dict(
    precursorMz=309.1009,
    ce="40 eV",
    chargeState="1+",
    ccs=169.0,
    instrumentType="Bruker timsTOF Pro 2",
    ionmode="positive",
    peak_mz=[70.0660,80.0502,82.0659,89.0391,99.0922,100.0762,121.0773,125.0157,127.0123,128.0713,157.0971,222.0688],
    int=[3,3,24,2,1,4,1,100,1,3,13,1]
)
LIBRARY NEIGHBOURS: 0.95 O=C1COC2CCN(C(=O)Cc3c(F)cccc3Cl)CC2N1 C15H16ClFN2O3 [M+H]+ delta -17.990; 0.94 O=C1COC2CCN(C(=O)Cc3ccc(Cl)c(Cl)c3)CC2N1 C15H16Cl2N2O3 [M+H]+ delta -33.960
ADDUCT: [M+H]+
FORMULA: C15H17ClN2O3
FRAGMENTS: 157.0971 C7H13N2O2+, 125.0157 C7H6Cl+, 100.0762 C5H10NO+, 82.0659 C5H8N+, 70.0660 C4H8N+
SMILES: O=C1COC2CCN(C(=O)Cc3ccccc3Cl)CC2N1
NAME: 6-[2-(2-chlorophenyl)acetyl]-octahydro-2H-pyrido[4,3-b][1,4]oxazin-3-one
